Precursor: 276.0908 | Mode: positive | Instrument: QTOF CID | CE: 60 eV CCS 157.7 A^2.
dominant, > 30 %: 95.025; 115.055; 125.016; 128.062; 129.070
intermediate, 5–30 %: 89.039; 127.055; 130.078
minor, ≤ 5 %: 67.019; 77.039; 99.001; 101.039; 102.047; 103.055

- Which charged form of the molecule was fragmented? [M+H]+
- Composition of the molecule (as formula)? C14H14ClN3O
- Rings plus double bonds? 9
- Suggested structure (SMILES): O=C(c1cc[nH]n1)N1CCCC1c1ccccc1Cl
